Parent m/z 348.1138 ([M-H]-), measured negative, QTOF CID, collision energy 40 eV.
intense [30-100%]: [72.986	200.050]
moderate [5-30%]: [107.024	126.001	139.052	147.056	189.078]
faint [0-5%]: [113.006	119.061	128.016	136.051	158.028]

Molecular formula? C15H19N5O3S. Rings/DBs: 9. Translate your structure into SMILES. COC(=O)CCCc1nnc(NC(=O)NCc2ncccc2C)s1. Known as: methyl 4-[5-({[(3-methylpyridin-2-yl)methyl]carbamoyl}amino)-1,3,4-thiadiazol-2-yl]butanoate.
